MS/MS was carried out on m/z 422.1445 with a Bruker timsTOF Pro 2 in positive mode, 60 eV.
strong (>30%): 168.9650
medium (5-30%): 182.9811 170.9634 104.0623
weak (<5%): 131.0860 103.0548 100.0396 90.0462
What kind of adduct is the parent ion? [M+H]+
What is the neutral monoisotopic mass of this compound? 421.1365
Deduce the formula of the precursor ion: C20H29BrN3O2+
Top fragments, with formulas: 182.9811 C8H8Br+
Deduce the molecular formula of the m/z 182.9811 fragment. C8H8Br+
The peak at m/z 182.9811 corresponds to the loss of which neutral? C12H21N3O2
Which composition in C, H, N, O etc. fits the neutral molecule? C20H28BrN3O2
Degrees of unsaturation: 8
What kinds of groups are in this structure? amide; benzene ring; aryl bromide
Structure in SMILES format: CC(C)C(C)(NC(=O)CCc1nc(C(C)(C)C)no1)c1ccc(Br)cc1
